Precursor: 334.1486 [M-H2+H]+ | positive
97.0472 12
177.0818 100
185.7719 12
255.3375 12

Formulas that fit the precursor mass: C16H19F2N5O (+3.6 ppm), C18H25NO3S (+4.4 ppm), C15H29NO3S2 (-5.7 ppm); 32 CHNOPSFCl formulas within 10 ppm. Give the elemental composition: C18H25NO3S. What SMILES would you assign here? O=C(NCCC1CCS(=O)(=O)CC1)C1CCCc2ccccc21. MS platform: Bruker timsTOF Pro 2. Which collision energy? 40 eV. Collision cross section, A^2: 165.2.
